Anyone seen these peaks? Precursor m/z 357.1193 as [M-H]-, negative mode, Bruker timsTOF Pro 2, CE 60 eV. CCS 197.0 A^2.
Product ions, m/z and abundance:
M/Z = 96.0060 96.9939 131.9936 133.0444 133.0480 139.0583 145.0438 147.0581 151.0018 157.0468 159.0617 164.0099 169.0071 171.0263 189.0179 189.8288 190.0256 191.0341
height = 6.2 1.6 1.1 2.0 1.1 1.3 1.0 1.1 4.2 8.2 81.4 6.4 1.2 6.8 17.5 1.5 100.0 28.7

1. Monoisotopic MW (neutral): 358.1264
2. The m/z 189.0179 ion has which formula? C11H6FS-
3. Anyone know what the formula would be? C18H19FN4OS
4. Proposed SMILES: CCn1nc(C)c(CNC(=O)c2cc(-c3ccc(F)cc3)c(C)s2)n1
5. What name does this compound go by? N-[(2-ethyl-5-methyl-2H-1,2,3-triazol-4-yl)methyl]-4-(4-fluorophenyl)-5-methylthiophene-2-carboxamide
